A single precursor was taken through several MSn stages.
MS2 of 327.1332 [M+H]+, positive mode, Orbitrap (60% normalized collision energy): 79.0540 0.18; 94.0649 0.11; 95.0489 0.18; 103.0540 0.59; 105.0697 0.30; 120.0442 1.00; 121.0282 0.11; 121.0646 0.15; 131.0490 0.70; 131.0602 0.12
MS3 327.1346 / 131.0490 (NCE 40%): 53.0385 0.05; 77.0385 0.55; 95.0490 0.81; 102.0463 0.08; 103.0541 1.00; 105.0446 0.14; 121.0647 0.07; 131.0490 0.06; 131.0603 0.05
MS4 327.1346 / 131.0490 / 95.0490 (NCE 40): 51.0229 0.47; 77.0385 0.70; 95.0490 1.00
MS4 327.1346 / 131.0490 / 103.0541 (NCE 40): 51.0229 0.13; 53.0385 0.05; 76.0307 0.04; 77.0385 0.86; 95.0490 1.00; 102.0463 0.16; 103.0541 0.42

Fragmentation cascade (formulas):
C18H19N2O4+, minus C9H12N2O3 gives C9H7O+, minus C3 gives C6H7O+
C18H19N2O4+, minus C9H12N2O3 gives C9H7O+, minus CO gives C8H7+
- What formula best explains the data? C18H18N2O4
- Structure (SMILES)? CC(=O)Nc1ccc(C(=O)NCCc2ccc(C(=O)O)cc2)cc1
